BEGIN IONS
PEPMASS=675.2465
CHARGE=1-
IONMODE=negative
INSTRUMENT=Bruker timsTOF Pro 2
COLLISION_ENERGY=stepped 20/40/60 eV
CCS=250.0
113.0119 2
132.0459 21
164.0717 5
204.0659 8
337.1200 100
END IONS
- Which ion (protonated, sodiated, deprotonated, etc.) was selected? [2M-H]-
- What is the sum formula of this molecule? C19H18N2O4
- Peak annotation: 337.1200 C19H17N2O4-, 204.0659 C11H10NO3-, 164.0717 C9H10NO2-, 132.0459 C8H6NO-
- In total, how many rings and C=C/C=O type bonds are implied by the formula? 12
- Structure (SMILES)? N#CCc1ccc(OCC(=O)NC(Cc2ccccc2)C(=O)O)cc1
